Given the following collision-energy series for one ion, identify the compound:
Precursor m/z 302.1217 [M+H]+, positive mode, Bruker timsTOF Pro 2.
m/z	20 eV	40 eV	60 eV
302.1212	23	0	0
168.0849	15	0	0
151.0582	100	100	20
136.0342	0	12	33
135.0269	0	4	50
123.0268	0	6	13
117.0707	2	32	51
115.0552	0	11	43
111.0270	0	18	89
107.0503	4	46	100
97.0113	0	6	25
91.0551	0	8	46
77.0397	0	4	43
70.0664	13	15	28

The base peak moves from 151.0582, C9H11S+, at the lowest energy to 107.0503, C7H7O+, at the highest.
Question: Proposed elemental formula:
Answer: C17H19NO2S
Question: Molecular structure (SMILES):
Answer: Cc1ccc(C2CCCN2C(=O)Cc2cccc(O)c2)s1
